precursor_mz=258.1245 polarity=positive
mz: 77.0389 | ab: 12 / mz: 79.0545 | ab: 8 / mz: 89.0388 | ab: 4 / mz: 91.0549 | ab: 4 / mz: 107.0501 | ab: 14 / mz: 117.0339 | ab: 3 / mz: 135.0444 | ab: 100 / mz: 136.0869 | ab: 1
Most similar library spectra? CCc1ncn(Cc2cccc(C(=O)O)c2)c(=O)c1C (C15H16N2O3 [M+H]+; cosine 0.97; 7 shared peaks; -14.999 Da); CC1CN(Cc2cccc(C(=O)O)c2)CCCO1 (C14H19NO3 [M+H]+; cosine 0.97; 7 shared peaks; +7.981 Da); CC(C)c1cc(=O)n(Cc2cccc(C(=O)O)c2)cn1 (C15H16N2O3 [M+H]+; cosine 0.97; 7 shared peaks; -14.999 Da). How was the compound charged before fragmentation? [M+H]+. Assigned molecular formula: C14H15N3O2. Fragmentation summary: 135.0444 C8H7O2+; 107.0501 C7H7O+; 77.0389 C6H5+. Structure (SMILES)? Cc1cc(C)nc(NCc2cccc(C(=O)O)c2)n1. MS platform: Bruker timsTOF Pro 2. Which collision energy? 40 eV. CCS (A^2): 157.8.
